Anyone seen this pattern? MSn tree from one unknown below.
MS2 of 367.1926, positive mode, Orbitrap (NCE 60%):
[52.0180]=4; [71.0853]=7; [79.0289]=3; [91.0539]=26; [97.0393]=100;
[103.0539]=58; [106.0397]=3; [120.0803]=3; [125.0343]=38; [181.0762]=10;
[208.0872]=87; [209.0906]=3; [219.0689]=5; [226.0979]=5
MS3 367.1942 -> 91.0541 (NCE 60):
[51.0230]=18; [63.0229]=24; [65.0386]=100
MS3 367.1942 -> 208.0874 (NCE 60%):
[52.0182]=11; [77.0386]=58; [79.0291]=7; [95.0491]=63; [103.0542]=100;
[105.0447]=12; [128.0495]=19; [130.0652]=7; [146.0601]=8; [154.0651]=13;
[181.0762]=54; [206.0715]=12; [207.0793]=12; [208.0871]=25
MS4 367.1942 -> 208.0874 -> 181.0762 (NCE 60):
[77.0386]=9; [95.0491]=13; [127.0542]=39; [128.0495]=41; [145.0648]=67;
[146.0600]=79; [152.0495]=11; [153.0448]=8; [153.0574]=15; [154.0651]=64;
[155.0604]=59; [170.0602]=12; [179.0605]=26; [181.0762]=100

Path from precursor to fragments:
C19H24BN4O3+ -(C12H17BN4O3)-> C7H7+
C19H24BN4O3+ -(C6H14BNO3)-> C13H10N3+ -(CHN)-> C12H9N2+
ADDUCT	[M+H-H2O]+
FORMULA	C19H25BN4O4
CLASS	Organic acids and derivatives > Carboxylic acids and derivatives > Amino acids, peptides, and analogues
SMILES	CC(C)CC(NC(=O)C(Cc1ccccc1)NC(=O)c1cnccn1)B(O)O
NAME	Bortezomib
